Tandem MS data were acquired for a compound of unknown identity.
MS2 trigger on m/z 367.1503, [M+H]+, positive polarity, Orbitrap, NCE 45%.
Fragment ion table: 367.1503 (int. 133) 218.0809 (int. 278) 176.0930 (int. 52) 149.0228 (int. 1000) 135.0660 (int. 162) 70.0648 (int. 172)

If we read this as [M+H]+, the neutral should be 367.1503 - 1.0073 = 366.1430 Da.
Accurate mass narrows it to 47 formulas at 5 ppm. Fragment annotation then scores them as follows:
C12H19N10O2P 0.0 ppm, 100%
C13H19ClN10O -0.4 ppm, 100%
C18H18N6O3 -2.8 ppm, 100%
Fragment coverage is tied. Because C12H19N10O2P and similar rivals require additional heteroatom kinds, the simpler C18H18N6O3 is chosen (-2.8 ppm; RDBE 13).
How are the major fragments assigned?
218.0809 C12H12NO3+, loss of C6H7N5
176.0930 C8H10N5+, loss of C10H9NO3
149.0228 C8H5O3+, loss of C10H14N6
135.0660 C6H7N4+, loss of C12H12N2O3
70.0648 C4H8N+, loss of C14H11N5O3
Interpreted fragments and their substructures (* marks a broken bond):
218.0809 *CCN(CC*)C(=O)c1ccc2c(c1)OCO2
149.0228 *C(=O)c1ccc2c(c1)OCO2
135.0660 *c1ccc2nnc(C)n2n1
The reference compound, Cc1nnc2ccc(N3CCN(C(=O)c4ccc5c(c4)OCO5)CC3)nn12, has the formula C18H18N6O3.
